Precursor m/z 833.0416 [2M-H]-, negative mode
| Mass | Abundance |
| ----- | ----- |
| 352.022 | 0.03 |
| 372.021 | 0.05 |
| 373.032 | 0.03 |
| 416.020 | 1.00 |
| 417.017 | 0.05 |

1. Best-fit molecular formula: C18H12FN3O4S2
2. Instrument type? Bruker timsTOF Pro 2
3. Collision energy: 20 eV
4. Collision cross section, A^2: 260.2
